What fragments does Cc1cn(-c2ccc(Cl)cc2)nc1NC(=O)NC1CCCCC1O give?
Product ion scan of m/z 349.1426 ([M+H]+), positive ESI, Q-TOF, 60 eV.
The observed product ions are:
strong (>30%): 79.055 81.070 98.097 111.000 130.066 131.072 138.011 155.061 164.027 191.037 234.043
medium (5-30%): 153.022
CCS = 184.8
